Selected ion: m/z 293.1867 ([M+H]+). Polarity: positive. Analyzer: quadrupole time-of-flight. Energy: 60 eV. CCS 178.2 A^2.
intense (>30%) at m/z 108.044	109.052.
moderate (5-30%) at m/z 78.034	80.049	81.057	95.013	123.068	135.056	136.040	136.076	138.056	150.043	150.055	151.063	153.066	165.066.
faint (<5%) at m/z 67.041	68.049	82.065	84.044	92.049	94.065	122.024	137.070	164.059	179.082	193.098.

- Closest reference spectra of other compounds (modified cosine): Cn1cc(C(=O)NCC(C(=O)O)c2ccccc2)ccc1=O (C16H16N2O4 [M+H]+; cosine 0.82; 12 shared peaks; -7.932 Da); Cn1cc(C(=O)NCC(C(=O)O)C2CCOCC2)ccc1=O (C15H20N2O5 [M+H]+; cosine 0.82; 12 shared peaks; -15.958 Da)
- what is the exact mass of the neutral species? 292.1787
- Formula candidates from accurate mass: C16H24N2O3 (+2.5 ppm), C14H29O4P (-3.2 ppm), C10H25N6O2P (+6.0 ppm), C11H22F2N6O (-9.9 ppm); 14 CHNOPSFCl formulas within 10 ppm
- What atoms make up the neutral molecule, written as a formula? C16H24N2O3
- Structure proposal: Cn1cc(C(=O)NCC2CCOC2C(C)(C)C)ccc1=O
